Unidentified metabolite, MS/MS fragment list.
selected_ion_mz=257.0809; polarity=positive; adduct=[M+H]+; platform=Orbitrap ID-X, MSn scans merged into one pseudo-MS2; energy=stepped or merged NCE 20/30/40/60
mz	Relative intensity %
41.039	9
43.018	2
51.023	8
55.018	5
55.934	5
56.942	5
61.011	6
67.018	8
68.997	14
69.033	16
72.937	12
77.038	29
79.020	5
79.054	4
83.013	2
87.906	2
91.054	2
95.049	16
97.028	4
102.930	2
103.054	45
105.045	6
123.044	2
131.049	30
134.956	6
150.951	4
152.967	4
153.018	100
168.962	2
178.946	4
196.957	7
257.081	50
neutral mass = 256.0736
formula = C15H12O4
smiles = O=C(C=Cc1ccccc1)c1c(O)cc(O)cc1O
name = Pinocembrin chalcone
reported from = Populus szechuanica, Populus laurifolia, Piper lanceifolium, Helichrysum acutatum and others
